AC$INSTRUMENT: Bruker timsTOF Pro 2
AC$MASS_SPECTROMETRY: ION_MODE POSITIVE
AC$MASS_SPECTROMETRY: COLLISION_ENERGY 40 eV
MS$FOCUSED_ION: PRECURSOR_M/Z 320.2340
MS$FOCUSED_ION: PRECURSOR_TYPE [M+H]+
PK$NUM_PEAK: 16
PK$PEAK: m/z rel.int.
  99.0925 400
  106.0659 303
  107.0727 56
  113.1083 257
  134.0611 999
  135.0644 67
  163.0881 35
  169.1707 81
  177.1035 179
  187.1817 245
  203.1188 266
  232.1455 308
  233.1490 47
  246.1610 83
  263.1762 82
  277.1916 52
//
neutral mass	319.2260
candidate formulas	C18H29N3O2 (+2.3 ppm), C16H34NO3P (-2.8 ppm), C17H34ClNO2 (-3.4 ppm), C13H30ClN7 (+5.0 ppm); 10 CHNOPSFCl formulas within 10 ppm
formula	C18H29N3O2
precursor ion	C18H30N3O2+
fragments	232.1455 C13H18N3O+, 203.1188 C12H15N2O+, 187.1817 C10H23N2O+, 177.1035 C10H13N2O+, 134.0611 C8H8NO+, 113.1083 C6H13N2+, 106.0659 C7H8N+, 99.0925 C5H11N2+
smiles	Cc1ccc(CC(=O)N2CCN(CC(O)C(C)(C)C)CC2)cn1
